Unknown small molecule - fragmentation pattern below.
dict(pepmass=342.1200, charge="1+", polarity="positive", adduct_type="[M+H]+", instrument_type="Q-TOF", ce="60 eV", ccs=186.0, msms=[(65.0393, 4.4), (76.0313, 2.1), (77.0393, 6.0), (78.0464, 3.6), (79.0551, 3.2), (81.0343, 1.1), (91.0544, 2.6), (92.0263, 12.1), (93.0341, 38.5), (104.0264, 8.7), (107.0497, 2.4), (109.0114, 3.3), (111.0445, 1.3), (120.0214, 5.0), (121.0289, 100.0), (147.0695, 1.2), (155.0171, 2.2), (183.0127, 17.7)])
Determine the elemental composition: C16H23NO3S2. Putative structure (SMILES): CCC1(CC)CN(C(=O)c2ccc(S(C)(=O)=O)cc2)CCS1. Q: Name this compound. 2,2-diethyl-4-(4-methanesulfonylbenzoyl)thiomorpholine.
